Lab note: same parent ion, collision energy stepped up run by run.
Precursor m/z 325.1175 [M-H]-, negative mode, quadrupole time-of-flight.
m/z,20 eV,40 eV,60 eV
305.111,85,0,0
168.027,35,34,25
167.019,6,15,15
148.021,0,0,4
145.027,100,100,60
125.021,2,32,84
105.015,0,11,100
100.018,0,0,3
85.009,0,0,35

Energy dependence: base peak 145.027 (C7H4F3-) at low CE -> 105.015 (C7H2F-) at high CE.
fragments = 305.111 C16H15F2N2O2-, 168.027 C8H4F2NO-, 167.019 C8H3F2NO-, 145.027 C7H4F3-, 125.021 C7H3F2-, 105.015 C7H2F-
formula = C16H17F3N2O2
smiles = Fc1cc(F)c(CC(=O)NC2CCC(=O)NC2C2CC2)cc1F
